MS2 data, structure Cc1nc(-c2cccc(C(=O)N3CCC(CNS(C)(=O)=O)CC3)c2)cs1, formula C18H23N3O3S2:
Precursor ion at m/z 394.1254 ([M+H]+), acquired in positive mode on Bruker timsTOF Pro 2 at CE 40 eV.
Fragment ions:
202.033:100.0;174.038:28.0;204.030:5.5
CCS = 185.8
